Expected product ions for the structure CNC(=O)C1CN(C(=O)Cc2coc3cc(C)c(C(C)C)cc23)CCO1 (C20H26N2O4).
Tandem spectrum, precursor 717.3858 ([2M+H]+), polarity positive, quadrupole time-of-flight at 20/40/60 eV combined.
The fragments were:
145.094|108; 173.059|173 = C11H9O2+; 215.105|999 = C14H15O2+; 359.198|285 = C20H27N2O4+
